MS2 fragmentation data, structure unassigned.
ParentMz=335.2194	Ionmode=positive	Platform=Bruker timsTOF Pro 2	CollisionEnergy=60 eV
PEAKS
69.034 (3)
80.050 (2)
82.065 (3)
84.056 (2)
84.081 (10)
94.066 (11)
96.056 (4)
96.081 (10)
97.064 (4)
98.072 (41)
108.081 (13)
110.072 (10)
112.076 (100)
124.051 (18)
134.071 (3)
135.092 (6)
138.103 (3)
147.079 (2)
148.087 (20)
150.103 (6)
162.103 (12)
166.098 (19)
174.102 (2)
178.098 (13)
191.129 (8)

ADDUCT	[M+H]+
FORMULA	C16H26N6O2
GROUPS	alcohol, tertiary amine, piperidine
SMILES	Cn1cnnc1CC1(O)CCCN(Cc2nc(C(C)(C)C)no2)C1
